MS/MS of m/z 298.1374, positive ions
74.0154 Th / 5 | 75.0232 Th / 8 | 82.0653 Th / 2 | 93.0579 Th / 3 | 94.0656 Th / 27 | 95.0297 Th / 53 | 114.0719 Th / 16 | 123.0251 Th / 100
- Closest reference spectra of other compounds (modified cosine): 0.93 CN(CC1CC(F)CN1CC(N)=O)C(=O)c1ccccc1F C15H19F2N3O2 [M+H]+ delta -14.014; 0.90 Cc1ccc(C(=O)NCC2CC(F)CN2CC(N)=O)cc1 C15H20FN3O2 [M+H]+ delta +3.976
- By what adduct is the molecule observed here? [M+H]+
- Proposed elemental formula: C14H17F2N3O2
- Structure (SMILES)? NC(=O)CN1CC(F)CC1CNC(=O)c1ccccc1F
- Instrument: Bruker timsTOF Pro 2
- Collision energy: 60 eV
